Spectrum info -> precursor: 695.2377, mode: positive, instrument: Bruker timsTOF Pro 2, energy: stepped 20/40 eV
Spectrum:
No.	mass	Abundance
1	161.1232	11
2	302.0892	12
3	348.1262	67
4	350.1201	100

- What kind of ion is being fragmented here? [2M+H]+
- neutral_monoisotopic_mass: 347.1149
- Best-fit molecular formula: C16H18ClN5O2
